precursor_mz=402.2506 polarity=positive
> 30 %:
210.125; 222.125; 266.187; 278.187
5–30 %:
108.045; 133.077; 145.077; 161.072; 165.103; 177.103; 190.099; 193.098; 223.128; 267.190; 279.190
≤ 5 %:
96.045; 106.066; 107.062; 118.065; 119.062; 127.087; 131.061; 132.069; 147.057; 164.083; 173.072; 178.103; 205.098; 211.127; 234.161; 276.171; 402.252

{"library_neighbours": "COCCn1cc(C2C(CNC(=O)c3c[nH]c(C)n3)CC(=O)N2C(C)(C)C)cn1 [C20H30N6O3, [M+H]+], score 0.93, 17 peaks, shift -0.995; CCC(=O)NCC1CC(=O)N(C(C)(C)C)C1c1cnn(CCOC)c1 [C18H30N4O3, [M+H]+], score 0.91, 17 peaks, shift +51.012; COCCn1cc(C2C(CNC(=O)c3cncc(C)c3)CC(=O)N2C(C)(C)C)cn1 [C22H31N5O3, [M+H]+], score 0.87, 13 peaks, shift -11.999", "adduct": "[M+H]+", "candidate_formulas": "C21H31N5O3 (+1.6 ppm), C19H33F2N5S (+2.1 ppm), C19H36N3O4P (-2.5 ppm), C18H37F2NO4S (+5.5 ppm), C21H36FNO3S (+8.3 ppm); 46 CHNOPSFCl formulas within 10 ppm", "formula": "C21H31N5O3", "fragments": "278.187 C15H24N3O2+, 266.187 C14H24N3O2+, 222.125 C11H16N3O2+, 210.125 C10H16N3O2+, 193.098 C10H13N2O2+, 165.103 C9H13N2O+, 161.072 C9H9N2O+, 108.045 C6H6NO+", "smiles": "COCCn1cc(C2C(CNC(=O)c3cccn3C)CC(=O)N2C(C)(C)C)cn1", "instrument": "Bruker timsTOF Pro 2", "collision_energy": "20/40/60 eV combined", "ccs": "198.0"}
